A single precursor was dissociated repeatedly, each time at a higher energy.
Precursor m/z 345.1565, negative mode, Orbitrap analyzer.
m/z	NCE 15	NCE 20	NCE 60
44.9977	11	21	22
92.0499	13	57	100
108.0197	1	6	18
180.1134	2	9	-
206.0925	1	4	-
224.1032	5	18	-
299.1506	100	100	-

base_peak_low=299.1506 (C16H19N4O2-); base_peak_high=92.0499 (C6H6N-)
ADDUCT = [M+HCOO]-
FORMULA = C16H20N4O2
SMILES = O=C(Nc1ccccc1)Nc1cnn(CC2CCOCC2)c1
